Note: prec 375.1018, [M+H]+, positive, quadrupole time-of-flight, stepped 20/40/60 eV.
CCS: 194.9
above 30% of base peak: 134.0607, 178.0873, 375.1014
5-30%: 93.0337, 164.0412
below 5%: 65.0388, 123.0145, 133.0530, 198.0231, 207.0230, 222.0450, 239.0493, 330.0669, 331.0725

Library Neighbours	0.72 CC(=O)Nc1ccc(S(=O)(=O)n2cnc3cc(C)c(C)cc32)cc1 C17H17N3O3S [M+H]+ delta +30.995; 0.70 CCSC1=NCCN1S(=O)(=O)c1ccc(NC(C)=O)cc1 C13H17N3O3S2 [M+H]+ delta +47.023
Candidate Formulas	C18H24ClFOS2 (+1.1 ppm), C18H18N2O5S (+2.4 ppm), C15H20Cl2N4O3 (+8.8 ppm); 145 CHNOPSFCl formulas within 10 ppm
Formula	C18H18N2O5S
Fragments	164.0412 C8H8N2S+; 93.0337 C6H5O+; 65.0388 C5H5+
Smiles	COC(=O)c1sc2nc(C)nc(Oc3ccc(OCCO)cc3)c2c1C
